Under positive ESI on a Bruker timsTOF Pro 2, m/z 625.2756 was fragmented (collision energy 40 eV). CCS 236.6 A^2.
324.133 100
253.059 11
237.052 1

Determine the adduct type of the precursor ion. [2M+Na]+. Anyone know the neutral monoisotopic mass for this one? 301.1426. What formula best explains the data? C16H19N3O3. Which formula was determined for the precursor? C32H38N6NaO6+. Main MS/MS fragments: 324.133 C16H19N3NaO3+, 253.059 C12H10N2NaO3+. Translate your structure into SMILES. C=CCN(C)C(=O)Nc1c(C(=O)OCC)[nH]c2ccccc12. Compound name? ethyl 3-{[methyl(prop-2-en-1-yl)carbamoyl]amino}-1H-indole-2-carboxylate.
